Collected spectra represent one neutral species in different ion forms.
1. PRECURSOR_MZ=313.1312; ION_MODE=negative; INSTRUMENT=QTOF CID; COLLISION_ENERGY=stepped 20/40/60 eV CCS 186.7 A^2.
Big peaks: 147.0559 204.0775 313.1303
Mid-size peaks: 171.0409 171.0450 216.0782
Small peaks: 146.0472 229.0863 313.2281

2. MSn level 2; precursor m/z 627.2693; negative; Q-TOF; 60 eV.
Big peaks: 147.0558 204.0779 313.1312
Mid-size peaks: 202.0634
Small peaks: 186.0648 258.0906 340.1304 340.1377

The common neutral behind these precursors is 314.1385 from 313.1312 as [M-H]-, 314.1383 from 627.2693 as [2M-H]-.
FORMULA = C16H18N4O3
FRAGMENTS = from the [M-H]- precursor, 216.0782 C11H10N3O2-; 204.0775 C10H10N3O2-; 147.0559 C8H7N2O-; 146.0472 C8H6N2O-
SMILES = CCc1nocc1CN(C)C(=O)c1ccc2c(c1)[nH]c(=O)n2C
